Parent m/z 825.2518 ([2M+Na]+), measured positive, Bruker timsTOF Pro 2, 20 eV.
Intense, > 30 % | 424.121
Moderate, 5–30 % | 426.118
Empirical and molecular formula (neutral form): C22H19N5OS.
